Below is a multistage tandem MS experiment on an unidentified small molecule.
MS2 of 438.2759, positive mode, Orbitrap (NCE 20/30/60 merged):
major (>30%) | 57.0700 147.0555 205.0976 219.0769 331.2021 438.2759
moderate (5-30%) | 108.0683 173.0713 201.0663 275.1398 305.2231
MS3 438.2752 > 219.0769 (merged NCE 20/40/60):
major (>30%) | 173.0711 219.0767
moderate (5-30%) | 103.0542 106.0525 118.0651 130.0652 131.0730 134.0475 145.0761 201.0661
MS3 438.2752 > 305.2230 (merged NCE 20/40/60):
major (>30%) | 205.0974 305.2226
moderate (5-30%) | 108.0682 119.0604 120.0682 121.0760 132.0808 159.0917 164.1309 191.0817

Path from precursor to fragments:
C26H36N3O3+ -(C15H25N)-> C11H11N2O3+
C26H36N3O3+ -(C8H7NO)-> C18H29N2O2+
1. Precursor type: [M+H]+
2. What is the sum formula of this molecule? C26H35N3O3
3. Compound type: Benzenoids > Benzene and substituted derivatives > N-phenylureas
4. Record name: IDO-IN-4
5. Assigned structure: Cc1ccc(NC(=O)Nc2cc(C3CC3C(=O)O)ccc2N(CC(C)C)CC(C)C)cc1
